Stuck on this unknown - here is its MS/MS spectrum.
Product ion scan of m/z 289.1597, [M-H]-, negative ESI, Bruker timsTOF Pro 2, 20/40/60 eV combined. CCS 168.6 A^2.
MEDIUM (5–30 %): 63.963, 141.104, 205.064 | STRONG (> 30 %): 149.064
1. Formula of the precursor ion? C13H25N2O3S-
2. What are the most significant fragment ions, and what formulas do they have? 205.064 C7H13N2O3S-; 149.064 C6H13O2S-; 141.104 C7H13N2O-; 63.963 O2S-
3. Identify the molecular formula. C13H26N2O3S
4. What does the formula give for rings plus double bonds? 2
5. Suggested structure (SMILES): CNC(=O)C1CCCCN1S(=O)(=O)CCC(C)(C)C
